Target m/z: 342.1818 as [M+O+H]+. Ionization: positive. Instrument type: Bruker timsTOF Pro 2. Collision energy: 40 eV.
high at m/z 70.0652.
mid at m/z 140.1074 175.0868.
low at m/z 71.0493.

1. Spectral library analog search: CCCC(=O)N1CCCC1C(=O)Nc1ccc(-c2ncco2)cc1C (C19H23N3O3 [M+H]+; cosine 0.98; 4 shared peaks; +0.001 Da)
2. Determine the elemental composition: C19H23N3O2
3. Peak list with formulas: 175.0868 C10H11N2O+; 70.0652 C4H8N+
4. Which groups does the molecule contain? amide, tertiary amine, benzene ring, pyridine, piperazine
5. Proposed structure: O=C(c1cc(=O)c2ccccc2[nH]1)N1CCN(C2CCCC2)CC1
